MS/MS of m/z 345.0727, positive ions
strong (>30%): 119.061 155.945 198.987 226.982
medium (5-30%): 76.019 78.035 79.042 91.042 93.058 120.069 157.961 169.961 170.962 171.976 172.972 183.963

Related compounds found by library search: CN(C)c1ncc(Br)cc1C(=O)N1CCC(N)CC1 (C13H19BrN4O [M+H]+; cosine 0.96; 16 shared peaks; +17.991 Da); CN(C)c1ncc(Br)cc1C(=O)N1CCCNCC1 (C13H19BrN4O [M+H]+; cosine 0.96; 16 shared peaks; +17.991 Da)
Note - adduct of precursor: [M+H]+
Q: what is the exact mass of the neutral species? 344.0648
Anyone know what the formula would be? C13H18BrFN4O
Substructure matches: amide; secondary amine; pyridine; pyrrolidine; aryl bromide
What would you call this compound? 5-bromo-2-(dimethylamino)-N-{[(2S,4S)-4-fluoropyrrolidin-2-yl]methyl}pyridine-3-carboxamide
Deduced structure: CN(C)c1ncc(Br)cc1C(=O)NCC1CC(F)CN1
MS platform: Bruker timsTOF Pro 2
Which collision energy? 60 eV
CCS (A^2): 167.8
